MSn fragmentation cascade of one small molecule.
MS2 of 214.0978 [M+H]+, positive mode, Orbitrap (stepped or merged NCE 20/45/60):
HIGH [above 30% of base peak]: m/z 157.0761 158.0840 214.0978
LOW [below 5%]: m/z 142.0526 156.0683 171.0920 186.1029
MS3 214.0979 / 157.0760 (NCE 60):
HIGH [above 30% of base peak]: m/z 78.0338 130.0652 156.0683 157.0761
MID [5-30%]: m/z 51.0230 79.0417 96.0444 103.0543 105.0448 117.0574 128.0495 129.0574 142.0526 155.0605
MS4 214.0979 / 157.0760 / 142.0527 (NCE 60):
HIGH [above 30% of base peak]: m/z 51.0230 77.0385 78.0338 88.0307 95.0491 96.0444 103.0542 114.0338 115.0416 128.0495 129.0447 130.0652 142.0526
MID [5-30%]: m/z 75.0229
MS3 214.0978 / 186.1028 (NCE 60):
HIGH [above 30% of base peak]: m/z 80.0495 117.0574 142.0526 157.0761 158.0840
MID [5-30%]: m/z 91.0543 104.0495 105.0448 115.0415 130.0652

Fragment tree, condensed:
C12H12N3O+, minus C2H3NO gives C10H9N2+, minus CH3 gives C9H6N2+
C12H12N3O+, minus CO gives C11H12N3+
Empirical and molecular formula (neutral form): C12H11N3O
Which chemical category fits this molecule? Pyrrolopyridines
SMILES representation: O=C1NCCc2[nH]c(-c3ccncc3)cc21
